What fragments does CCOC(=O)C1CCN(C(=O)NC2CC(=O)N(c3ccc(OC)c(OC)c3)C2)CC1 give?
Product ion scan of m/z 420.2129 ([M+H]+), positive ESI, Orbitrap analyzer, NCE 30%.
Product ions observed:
220.097 / 100% C12H14NO3+; 184.097 / 16% C9H14NO3+; 156.102 / 10% C8H14NO2+; 202.108 / 6%; 158.118 / 4% C8H16NO2+; 128.070 / 3% C6H10NO2+; 201.123 / 2% C9H17N2O3+; 420.213 / 2% C21H30N3O6+
